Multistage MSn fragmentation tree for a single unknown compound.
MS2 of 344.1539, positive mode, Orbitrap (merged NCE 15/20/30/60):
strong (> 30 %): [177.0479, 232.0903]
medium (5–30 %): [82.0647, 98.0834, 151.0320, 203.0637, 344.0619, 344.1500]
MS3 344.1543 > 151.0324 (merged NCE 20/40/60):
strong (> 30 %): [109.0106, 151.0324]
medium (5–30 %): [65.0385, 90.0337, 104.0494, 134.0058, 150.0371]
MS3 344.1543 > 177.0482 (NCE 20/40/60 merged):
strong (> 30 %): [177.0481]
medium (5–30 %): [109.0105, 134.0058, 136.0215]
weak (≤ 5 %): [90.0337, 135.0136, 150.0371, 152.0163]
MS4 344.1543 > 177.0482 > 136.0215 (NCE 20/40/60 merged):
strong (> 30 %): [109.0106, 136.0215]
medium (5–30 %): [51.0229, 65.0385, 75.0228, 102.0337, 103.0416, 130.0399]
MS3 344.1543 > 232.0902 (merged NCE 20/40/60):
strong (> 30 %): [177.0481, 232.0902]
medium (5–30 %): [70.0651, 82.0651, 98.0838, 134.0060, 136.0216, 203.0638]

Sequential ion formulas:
C17H22N5OS+ -(C10H15N3O)-> C7H7N2S+
C17H22N5OS+ -(C8H13N3O)-> C9H9N2S+ -(C2H3N)-> C7H6NS+
C17H22N5OS+ -(C5H8N2O)-> C12H14N3S+
Which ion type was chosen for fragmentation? [M+H]+. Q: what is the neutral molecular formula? C17H21N5OS. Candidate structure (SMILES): CC(C)c1noc(CN2CCN(c3nsc4ccccc34)CC2)n1. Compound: 3-(4-{[3-(propan-2-yl)-1,2,4-oxadiazol-5-yl]methyl}piperazin-1-yl)-1,2-benzothiazole.
